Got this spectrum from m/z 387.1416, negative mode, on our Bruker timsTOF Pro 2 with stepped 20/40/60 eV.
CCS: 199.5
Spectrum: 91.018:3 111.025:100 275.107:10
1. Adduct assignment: [M-H]-
2. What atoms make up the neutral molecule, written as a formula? C17H25FN2O5S
3. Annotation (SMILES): CCS(=O)(=O)N1CCC(N(CCOc2ccccc2F)CC(=O)O)CC1
4. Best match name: 2-{[1-(ethanesulfonyl)piperidin-4-yl][2-(2-fluorophenoxy)ethyl]amino}acetic acid
